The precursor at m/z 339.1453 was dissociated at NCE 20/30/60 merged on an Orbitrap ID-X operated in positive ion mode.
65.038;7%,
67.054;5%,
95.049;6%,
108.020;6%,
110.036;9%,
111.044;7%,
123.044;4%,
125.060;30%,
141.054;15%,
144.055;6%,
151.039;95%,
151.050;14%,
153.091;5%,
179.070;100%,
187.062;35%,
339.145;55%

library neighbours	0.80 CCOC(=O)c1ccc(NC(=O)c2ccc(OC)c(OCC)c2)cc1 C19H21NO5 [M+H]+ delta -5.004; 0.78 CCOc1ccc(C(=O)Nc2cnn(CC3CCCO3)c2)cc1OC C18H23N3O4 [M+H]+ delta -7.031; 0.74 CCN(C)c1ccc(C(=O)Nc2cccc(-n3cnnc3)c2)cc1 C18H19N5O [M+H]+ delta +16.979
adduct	[M+H]+
neutral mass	338.1379
candidate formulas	C18H18N4O3 (+0.4 ppm), C11H23F4N2O3P (-0.6 ppm), C15H22ClF3N2O (+2.2 ppm), C12H19N8O2P (+3.4 ppm); 28 CHNOPSFCl formulas within 5 ppm
formula	C18H18N4O3
groups	amide, methoxy, benzene ring
smiles	c1ccc(NC(=O)c2ccc(OCC)c(OC)c2)cc1-c1ncn[nH]1
